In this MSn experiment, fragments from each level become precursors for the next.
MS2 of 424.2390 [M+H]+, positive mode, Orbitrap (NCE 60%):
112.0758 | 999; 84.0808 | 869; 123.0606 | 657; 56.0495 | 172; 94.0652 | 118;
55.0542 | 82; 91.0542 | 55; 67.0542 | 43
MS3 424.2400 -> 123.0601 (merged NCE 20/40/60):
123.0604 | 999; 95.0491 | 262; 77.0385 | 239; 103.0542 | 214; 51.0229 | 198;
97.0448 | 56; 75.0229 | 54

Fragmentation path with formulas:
C25H31FN3O2+ -(C17H23N3O2)-> C8H8F+
FORMULA	C25H30FN3O2
SMILES	Cc1ccc(CNC(=O)C2CCN(C(=O)NC3CC(c4ccccc4)C3)CC2)cc1F
